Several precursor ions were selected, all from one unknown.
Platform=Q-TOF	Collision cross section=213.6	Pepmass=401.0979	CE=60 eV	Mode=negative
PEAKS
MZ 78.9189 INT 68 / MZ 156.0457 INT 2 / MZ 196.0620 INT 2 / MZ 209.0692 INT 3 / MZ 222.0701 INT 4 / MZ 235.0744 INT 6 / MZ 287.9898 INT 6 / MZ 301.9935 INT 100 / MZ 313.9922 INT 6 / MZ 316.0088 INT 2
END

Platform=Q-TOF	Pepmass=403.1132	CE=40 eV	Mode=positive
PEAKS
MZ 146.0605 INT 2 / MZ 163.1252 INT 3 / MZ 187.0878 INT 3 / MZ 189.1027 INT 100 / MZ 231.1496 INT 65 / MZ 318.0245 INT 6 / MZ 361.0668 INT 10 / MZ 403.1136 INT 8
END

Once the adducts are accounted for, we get 402.1052 from 401.0979 as [M-H]-, 402.1059 from 403.1132 as [M+H]+.
formula: C19H23BrN4O
fragments: from the [M+H]+ precursor, 361.0668 C16H18BrN4O+, 318.0245 C14H13BrN3O+, 231.1496 C14H19N2O+, 189.1027 C11H13N2O+
smiles: CC(C)N1CCN(c2ccc(C(=O)Nc3cncc(Br)c3)cc2)CC1
name: N-(5-bromopyridin-3-yl)-4-[4-(propan-2-yl)piperazin-1-yl]benzamide
